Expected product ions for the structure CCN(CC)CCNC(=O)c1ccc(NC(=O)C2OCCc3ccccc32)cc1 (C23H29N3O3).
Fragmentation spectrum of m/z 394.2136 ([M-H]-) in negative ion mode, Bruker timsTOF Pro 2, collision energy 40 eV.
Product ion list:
mass & Rel. Int. \\
92.0513 & 0.30 \\
118.0277 & 0.03 \\
118.0298 & 0.04 \\
147.0552 & 0.07 \\
234.1606 & 1.00 \\
